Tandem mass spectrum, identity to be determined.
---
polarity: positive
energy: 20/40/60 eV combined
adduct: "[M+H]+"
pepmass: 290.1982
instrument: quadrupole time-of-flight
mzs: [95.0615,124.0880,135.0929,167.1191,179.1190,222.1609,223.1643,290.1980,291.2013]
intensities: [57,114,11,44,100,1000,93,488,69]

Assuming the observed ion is [M+H]+, M is 290.1982 - 1.0073 = 289.1909 Da.
8 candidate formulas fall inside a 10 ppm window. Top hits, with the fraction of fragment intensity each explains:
C12H24FN5O2 -1.7 ppm, 89%
C15H23N5O +2.3 ppm, 89%
C13H28N3O2P -3.4 ppm, 22%
Fragment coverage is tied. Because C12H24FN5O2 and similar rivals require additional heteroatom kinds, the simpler C15H23N5O is chosen (+2.3 ppm; RDBE 7).
Peak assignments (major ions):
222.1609 C12H20N3O+, loss of C3H4N2
179.1190 C10H15N2O+, loss of C5H9N3
167.1191 C9H15N2O+, loss of C6H9N3
124.0880 C6H10N3+, loss of C9H14N2O
95.0615 C5H7N2+, loss of C10H17N3O
Cleavage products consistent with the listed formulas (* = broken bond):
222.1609 *CCNCC1CCCOC1c1ccnn1C
179.1190 *CC1CCCOC1c1ccnn1C
167.1191 *C1CCCOC1c1ccnn1C
124.0880 *CNCCn1ccnc1
Identified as Cn1nccc1C1OCCCC1CNCCn1ccnc1 (molecular formula C15H23N5O).
